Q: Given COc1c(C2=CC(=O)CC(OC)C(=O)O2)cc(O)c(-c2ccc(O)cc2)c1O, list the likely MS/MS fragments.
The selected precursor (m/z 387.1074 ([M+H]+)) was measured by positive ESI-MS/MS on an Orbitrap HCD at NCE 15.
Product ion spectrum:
high (30-100%): m/z 341.102
mid (5-30%): m/z 387.108; 327.087; 325.107
low (0-5%): m/z 369.097; 313.107
